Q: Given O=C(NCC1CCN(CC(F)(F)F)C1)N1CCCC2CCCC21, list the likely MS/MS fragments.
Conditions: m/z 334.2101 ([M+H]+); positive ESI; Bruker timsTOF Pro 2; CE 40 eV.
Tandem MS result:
109.102  29 "C8H13+", 124.113  10 "C8H14N+", 126.128  22 "C8H16N+", 134.097  8, 152.108  100 "C9H14NO+", 164.069  39 "C7H9F3N+", 166.085  16 "C7H11F3N+", 209.091  54 "C8H12F3N2O+"
